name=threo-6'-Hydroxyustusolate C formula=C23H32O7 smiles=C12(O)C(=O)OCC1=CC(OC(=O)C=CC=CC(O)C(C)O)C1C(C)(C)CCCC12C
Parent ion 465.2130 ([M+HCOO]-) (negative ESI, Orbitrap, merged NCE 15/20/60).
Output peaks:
|m/z|Int. [%]|
|:-:|:-:|
|44.9979|100|
|153.0557|60|
|171.0663|44|
|419.2057|17|
|127.0764|13|
|81.0342|13|
|465.2117|10|
|109.0294|9|
|83.0499|8|
|265.1434|7|
|375.1791|5|
|219.1384|4|
|237.1490|4|
|127.0402|3|
|247.1328|3|
|89.0243|2|
